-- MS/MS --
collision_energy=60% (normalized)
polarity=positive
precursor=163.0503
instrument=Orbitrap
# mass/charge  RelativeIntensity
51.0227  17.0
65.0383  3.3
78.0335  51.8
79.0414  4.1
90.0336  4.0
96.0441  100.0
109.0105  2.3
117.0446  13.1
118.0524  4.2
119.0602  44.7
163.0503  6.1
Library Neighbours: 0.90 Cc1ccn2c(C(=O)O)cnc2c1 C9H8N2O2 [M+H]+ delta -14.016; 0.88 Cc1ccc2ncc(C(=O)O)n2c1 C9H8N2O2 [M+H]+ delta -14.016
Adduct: [M+H]+
Formula: C8H6N2O2
Rdbe: 7
Smiles: O=C(O)c1cccc2nccn12
